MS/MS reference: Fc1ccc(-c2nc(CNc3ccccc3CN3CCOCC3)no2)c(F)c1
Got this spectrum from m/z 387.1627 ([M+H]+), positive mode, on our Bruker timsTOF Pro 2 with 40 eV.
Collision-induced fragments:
TALL [> 30 %]: 91.055 [C7H7+] 118.066 [C8H8N+] 141.015. SHORT [≤ 5 %]: 113.020 [C6H3F2+] 117.058 133.076 [C8H9N2+] 161.072.
Ion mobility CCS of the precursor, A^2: 186.9
